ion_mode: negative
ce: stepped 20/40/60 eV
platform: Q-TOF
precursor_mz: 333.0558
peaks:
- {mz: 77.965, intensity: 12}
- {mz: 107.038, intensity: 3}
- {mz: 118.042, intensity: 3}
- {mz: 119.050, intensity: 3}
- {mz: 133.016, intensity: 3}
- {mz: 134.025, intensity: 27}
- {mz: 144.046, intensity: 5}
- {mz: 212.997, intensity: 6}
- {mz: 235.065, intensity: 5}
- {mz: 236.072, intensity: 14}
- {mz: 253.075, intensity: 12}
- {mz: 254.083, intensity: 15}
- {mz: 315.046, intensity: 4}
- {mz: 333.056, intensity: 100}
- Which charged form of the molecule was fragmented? [M-H]-
- Molecular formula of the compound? C15H14N2O5S
- Propose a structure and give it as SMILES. NS(=O)(=O)c1ccc(O)c(NC(=O)c2ccc3c(c2)CCO3)c1
